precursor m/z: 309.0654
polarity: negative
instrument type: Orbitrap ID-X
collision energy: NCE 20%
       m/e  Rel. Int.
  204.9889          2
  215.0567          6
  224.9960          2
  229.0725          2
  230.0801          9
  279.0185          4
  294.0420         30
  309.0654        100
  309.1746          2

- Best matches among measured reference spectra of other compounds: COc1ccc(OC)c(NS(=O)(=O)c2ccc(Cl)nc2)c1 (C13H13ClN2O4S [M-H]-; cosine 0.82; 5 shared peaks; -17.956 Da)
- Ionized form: [M-H]-
- Composition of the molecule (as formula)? C12H14N4O4S
- Assigned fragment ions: 294.0420 C11H10N4O4S-; 279.0185 C10H7N4O4S-
- Structural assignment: COc1ncnc(NS(=O)(=O)c2ccc(N)cc2)c1OC
- State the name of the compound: Sulfadoxine
